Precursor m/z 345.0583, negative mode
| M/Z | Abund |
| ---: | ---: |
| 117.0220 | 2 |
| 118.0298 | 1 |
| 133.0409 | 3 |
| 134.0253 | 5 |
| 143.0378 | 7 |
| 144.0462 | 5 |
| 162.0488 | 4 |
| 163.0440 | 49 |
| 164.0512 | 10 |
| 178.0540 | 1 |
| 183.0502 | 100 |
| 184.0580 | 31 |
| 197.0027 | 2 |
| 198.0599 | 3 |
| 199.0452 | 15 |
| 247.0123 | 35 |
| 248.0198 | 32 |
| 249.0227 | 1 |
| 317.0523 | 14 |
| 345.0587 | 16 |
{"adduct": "[M-H]-", "formula": "C11H12F2N6O3S", "smiles": "Cn1nnc(NS(=O)(=O)c2ccc(NC(=O)C(C)(F)F)cc2)n1", "name": "2,2-difluoro-N-{4-[(2-methyl-2H-1,2,3,4-tetrazol-5-yl)sulfamoyl]phenyl}propanamide", "instrument": "Bruker timsTOF Pro 2", "collision_energy": "20/40/60 eV combined", "ccs": "251.5"}
